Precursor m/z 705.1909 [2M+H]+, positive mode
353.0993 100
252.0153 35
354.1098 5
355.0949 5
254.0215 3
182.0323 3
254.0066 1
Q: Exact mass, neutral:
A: 352.0915
Q: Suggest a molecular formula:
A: C16H20N2O3S2
Q: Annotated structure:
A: CS(=O)(=O)c1ccc(-c2nc(CN3CCCC3CO)cs2)cc1
Q: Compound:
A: (1-{[2-(4-methanesulfonylphenyl)-1,3-thiazol-4-yl]methyl}pyrrolidin-2-yl)methanol
Q: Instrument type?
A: Bruker timsTOF Pro 2
Q: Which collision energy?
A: 60 eV
Q: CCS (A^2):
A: 237.8
